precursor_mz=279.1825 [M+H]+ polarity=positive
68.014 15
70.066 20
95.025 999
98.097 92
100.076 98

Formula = C14H22N4O2
Groups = amide, tertiary amine, piperidine, morpholine, pyrazole
Name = 4-{[1-(1H-pyrazole-4-carbonyl)piperidin-3-yl]methyl}morpholine
Smiles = O=C(c1cn[nH]c1)N1CCCC(CN2CCOCC2)C1
Instrument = Bruker timsTOF Pro 2
Collision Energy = 60 eV
Ccs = 162.8
